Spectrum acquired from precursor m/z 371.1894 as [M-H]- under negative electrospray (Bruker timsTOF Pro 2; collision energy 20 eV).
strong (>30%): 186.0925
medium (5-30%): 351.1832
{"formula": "C20H25FN4O2", "fragments": "351.1832 C20H23N4O2-; 186.0925 C12H12NO-", "smiles": "COCc1nc2n(n1)CC(NC(=O)C1(c3ccccc3F)CCCC1)CC2"}
